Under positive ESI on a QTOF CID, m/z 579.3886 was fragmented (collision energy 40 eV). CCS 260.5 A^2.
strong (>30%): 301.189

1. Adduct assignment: [2M+Na]+
2. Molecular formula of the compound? C16H26N2O2
3. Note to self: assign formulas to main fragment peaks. 301.189 C16H26N2NaO2+
